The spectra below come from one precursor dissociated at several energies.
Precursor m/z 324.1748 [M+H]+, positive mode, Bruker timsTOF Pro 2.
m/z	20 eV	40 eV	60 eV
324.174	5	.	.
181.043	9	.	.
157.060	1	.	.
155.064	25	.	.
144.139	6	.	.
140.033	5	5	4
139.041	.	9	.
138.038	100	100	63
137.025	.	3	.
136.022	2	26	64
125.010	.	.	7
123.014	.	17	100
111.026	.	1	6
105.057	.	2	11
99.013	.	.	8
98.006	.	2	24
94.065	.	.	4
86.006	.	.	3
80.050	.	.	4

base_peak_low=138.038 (C7H8NS+); base_peak_high=123.014 (C6H5NS+)
Predicted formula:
C16H25N3O2S
Structure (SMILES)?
CC(C)C1OCCC1CNC(=O)NC(c1nccs1)C1CC1
